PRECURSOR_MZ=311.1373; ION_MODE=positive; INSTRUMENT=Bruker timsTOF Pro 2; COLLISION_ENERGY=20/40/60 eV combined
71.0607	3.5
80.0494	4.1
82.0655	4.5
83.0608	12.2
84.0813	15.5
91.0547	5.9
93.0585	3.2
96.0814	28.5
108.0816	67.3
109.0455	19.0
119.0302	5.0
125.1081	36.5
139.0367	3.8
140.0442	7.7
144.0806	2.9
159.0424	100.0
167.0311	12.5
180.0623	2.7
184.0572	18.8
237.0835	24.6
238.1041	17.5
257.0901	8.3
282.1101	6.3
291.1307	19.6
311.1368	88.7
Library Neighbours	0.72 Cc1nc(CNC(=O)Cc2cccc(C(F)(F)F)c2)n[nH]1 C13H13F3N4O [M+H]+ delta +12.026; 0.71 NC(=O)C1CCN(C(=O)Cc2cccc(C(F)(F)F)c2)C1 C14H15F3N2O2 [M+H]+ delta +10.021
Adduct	[M+H]+
Candidate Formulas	C16H17F3N2O (+2.3 ppm), C8H16F2N8O3 (-4.3 ppm), C11H24ClN4O2P (-8.1 ppm), C13H21F3N2OS (-8.5 ppm); 38 CHNOPSFCl formulas within 10 ppm
Formula	C16H17F3N2O
Precursor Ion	C16H18F3N2O+
Fragments	291.1307 C16H17F2N2O+; 238.1041 C13H14F2NO+; 237.0835 C12H11F2N2O+; 184.0572 C9H8F2NO+; 159.0424 C8H6F3+; 125.1081 C7H13N2+; 96.0814 C6H10N+; 84.0813 C5H10N+
Smiles	N#CCCN(CC1CC1)C(=O)Cc1cccc(C(F)(F)F)c1
